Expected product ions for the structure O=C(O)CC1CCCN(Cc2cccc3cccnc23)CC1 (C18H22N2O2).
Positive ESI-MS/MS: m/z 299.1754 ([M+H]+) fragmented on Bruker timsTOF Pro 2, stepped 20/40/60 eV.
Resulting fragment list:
115.0549=0.11;
116.0513=0.05;
141.0581=0.11 C10H7N+;
142.0659=1.00 C10H8N+;
299.1761=0.59 C18H23N2O2+
